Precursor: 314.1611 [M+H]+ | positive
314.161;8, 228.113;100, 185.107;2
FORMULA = C16H19N5O2
FRAGMENTS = 228.113 C13H14N3O+
NAME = N-{2-[4-(1-methyl-1H-pyrazol-5-yl)phenyl]ethyl}-2-oxoimidazolidine-1-carboxamide
SMILES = C(Cc1ccc(-c2ccnn2C)cc1)NC(=O)N1CCNC1=O
INSTRUMENT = Orbitrap ID-X
COLLISION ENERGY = NCE 30
